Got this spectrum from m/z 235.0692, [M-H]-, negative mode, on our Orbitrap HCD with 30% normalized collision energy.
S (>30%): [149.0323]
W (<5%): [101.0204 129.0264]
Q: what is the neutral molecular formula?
C9H11F3N2O2
Which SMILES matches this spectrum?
Cc1cc(C(F)(F)F)nn1CC(C)C(=O)O
